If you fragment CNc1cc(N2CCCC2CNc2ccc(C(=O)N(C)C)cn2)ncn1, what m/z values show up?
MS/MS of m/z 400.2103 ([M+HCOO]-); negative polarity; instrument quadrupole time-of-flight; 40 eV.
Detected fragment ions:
above 30% of base peak	354.2040 [C18H24N7O-] 164.0828 [C8H10N3O-] 123.0673 [C5H7N4-]
5-30%	189.1152 [C10H13N4-]
below 5%	337.1645 269.1396 135.0675 [C6H7N4-]
Ion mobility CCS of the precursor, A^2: 201.2
